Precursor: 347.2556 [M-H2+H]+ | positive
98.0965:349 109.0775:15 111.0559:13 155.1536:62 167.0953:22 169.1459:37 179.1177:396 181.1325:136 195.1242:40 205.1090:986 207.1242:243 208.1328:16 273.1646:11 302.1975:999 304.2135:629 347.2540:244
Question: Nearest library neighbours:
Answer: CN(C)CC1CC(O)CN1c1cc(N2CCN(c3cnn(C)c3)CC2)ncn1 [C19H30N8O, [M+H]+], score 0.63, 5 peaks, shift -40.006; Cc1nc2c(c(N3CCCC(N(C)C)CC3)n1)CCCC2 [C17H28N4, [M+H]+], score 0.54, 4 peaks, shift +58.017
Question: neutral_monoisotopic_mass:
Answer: 348.2638
Question: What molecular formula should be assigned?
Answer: C18H32N6O
Question: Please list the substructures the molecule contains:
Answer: tertiary amine; urea; pyrrolidine; pyrazole
Question: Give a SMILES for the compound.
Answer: C1(N2CCC(NC(=O)NCC(c3cnn(C)c3)N(C)C)C2)CCCC1
Question: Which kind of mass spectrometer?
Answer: Bruker timsTOF Pro 2
Question: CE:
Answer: 20 eV
Question: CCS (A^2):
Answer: 183.3
